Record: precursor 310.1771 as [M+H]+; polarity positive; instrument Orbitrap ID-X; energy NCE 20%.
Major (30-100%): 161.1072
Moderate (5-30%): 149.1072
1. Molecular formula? C16H19N7
2. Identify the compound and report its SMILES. Cn1cnc2c(NCc3cccnc3N3CCCC3)ncnc21
3. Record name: 9-methyl-N-{[2-(pyrrolidin-1-yl)pyridin-3-yl]methyl}-9H-purin-6-amine
